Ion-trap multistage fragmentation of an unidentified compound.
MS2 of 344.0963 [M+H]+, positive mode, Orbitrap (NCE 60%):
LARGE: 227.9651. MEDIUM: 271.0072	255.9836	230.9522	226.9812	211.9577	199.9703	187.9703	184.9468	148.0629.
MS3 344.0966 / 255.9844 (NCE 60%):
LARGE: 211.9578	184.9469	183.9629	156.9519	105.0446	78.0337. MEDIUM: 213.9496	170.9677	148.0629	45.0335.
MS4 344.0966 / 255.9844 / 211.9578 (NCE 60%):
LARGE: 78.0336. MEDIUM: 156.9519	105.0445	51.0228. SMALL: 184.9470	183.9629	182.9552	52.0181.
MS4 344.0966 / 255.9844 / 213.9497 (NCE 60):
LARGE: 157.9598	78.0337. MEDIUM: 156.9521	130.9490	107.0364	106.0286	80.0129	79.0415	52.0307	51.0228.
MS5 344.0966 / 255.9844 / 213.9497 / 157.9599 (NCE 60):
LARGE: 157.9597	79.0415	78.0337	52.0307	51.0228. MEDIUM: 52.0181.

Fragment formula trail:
C14H23BrN3O2+, minus C5H14N gives C9H9BrN2O2+, minus C2H4O gives C7H5BrN2O+
C14H23BrN3O2+, minus C5H14N gives C9H9BrN2O2+, minus C2H4N gives C7H5BrNO2+, minus C2O2 gives C5H5BrN+
1. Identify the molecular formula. C14H22BrN3O2
2. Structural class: Phenol ethers / Aminophenyl ethers
3. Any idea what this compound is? bromopride
4. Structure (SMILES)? CCN(CC)CCNC(=O)c1cc(Br)c(N)cc1OC
